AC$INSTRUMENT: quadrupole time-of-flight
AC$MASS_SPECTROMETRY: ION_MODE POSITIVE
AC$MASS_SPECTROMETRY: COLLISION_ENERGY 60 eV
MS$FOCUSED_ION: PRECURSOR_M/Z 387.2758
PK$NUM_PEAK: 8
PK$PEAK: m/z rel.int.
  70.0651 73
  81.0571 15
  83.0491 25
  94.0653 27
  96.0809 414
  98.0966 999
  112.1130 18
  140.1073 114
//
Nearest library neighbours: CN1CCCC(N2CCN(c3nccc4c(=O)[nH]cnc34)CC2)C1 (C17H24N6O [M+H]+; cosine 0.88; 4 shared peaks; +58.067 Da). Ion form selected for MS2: [M+H]+. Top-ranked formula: C22H34N4O2. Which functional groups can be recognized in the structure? amide, tertiary amine, benzene ring, piperidine. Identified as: N-{4-methyl-3-[2-(piperidin-1-yl)acetamido]phenyl}-2-(1-methylpiperidin-4-yl)acetamide. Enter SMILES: C(C(=O)Nc1ccc(C)c(NC(=O)CN2CCCCC2)c1)C1CCN(C)CC1.
